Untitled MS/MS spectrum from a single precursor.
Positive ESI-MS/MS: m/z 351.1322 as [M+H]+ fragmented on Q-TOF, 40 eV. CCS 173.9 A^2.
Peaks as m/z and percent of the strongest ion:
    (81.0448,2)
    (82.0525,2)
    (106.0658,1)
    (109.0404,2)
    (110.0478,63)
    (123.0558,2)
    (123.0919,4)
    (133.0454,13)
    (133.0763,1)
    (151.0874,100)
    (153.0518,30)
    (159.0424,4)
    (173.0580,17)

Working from [M+H]+: M = 351.1322 - 1.0073 = 350.1249 Da.
Entry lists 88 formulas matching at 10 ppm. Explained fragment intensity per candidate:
C11H17F3N8S +0.1 ppm, 100%
C13H15FN8O3 -0.5 ppm, 100%
C18H17F3N2O2 +2.0 ppm, 100%
C16H14N8O2 +2.7 ppm, 100%
Fragment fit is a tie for C18H17F3N2O2 and C16H14N8O2. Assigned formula C18H17F3N2O2 (+2.0 ppm, RDBE 10).
Interpreting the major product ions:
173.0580 C9H8F3+, loss of C9H10N2O2
159.0424 C8H6F3+, loss of C10H12N2O2
133.0454 C9H6F+, loss of C9H12F2N2O2
123.0919 C7H11N2+, loss of C11H7F3O2
110.0478 C5H6N2O+, loss of C13H12F3O
It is 1-{3-methyl-1H,2H,3H-pyrido[2,3-b][1,4]oxazin-1-yl}-3-[2-(trifluoromethyl)phenyl]propan-1-one, C18H17F3N2O2; SMILES string CC1CN(C(=O)CCc2ccccc2C(F)(F)F)c2cccnc2O1.
